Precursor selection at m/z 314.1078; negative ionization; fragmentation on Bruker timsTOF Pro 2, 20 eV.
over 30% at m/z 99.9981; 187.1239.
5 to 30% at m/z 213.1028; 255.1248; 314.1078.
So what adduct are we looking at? [M-H]-
Formula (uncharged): C15H17N5OS
Q: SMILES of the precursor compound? CCc1cccc2c(CCNC(=O)Nc3nncs3)c[nH]c12
